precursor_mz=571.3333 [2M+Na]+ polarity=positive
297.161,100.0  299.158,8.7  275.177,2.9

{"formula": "C13H26N2O2S", "fragments": "297.161 C13H26N2NaO2S+", "instrument": "Bruker timsTOF Pro 2", "collision_energy": "20 eV", "ccs": "245.4"}
